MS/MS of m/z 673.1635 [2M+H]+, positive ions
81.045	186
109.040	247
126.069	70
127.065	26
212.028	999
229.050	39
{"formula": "C15H14ClFN4O2", "rdbe": "10", "smiles": "O=C(Cc1ccn[nH]1)NC1CC(=O)N(c2ccc(Cl)c(F)c2)C1", "instrument": "Bruker timsTOF Pro 2", "collision_energy": "60 eV", "ccs": "229.8"}
